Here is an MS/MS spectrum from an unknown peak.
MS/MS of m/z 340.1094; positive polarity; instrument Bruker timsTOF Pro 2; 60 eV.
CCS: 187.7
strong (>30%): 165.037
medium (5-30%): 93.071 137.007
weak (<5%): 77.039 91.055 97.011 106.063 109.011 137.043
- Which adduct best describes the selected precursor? [M+Na]+
- What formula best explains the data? C16H19N3O2S
- Structure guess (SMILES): Cc1nc(C2CCCN2C(=O)c2cc3c(s2)CCCC3)no1
- Title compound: 5-methyl-3-[1-(4,5,6,7-tetrahydro-1-benzothiophene-2-carbonyl)pyrrolidin-2-yl]-1,2,4-oxadiazole
